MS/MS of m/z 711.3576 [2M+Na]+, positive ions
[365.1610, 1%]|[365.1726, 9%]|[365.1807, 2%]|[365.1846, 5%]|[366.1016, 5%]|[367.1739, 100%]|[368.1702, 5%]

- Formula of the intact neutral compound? C18H24N4O3
- Instrument: Bruker timsTOF Pro 2
- Which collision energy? stepped 20/40/60 eV
- CCS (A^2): 263.8
